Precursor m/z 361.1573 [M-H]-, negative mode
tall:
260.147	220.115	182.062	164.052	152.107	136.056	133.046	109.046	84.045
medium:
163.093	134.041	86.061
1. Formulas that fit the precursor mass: C19H23FN2O4 (+1.1 ppm), C15H30F3O2PS (-2.9 ppm), C13H25F3N2O6 (-5.2 ppm), C12H20F2N8O3 (+5.3 ppm); 73 CHNOPSFCl formulas within 10 ppm
2. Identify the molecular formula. C19H23FN2O4
3. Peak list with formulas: 182.062 C9H9FNO2-; 164.052 C9H7FNO-; 109.046 C7H6F-
4. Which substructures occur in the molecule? carboxylic acid; amide; benzene ring; piperidine; aryl fluoride
5. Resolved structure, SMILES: O=C(C1CCCN(C(=O)C2CC2)C1)N(CC(=O)O)Cc1ccc(F)cc1
6. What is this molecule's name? 2-[1-(1-cyclopropanecarbonylpiperidin-3-yl)-N-[(4-fluorophenyl)methyl]formamido]acetic acid
7. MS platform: Bruker timsTOF Pro 2
8. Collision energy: 40 eV
9. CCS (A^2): 187.5
